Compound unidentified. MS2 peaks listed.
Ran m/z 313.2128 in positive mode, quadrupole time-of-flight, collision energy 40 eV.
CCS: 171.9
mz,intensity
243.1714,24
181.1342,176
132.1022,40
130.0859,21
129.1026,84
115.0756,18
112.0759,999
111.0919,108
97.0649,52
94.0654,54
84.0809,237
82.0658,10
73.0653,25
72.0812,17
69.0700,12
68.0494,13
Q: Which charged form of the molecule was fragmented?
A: [M+H]+
Q: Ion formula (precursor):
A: C16H29N2O4+
Q: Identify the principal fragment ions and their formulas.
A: 181.1342 C10H17N2O+; 112.0759 C6H10NO+; 84.0809 C5H10N+
Q: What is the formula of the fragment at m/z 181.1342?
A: C10H17N2O+
Q: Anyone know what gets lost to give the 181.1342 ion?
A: C6H12O3
Q: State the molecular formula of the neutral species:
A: C16H28N2O4
Q: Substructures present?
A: carboxylic acid, amide, piperidine
Q: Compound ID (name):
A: 3-methyl-3-{[1-(2-methylpropanoyl)piperidin-4-yl]formamido}pentanoic acid
Q: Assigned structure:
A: CCC(C)(CC(=O)O)NC(=O)C1CCN(C(=O)C(C)C)CC1
